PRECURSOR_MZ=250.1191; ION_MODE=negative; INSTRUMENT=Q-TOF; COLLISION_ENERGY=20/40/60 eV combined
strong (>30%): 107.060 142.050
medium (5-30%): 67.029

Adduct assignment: [M-H]-
Formulas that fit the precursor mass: C12H17N3O3 (-2.4 ppm), C10H16F3N3O (+7.3 ppm), C8H13N9O (+8.2 ppm), C10H22NO4P (-9.0 ppm); 9 CHNOPSFCl formulas within 10 ppm
What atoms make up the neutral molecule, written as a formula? C12H17N3O3
Composition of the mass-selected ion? C12H16N3O3-
Report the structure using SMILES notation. Cc1cc(NC(=O)NC2(CO)CCOC2)ccn1
What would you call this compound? 3-[3-(hydroxymethyl)oxolan-3-yl]-1-(2-methylpyridin-4-yl)urea
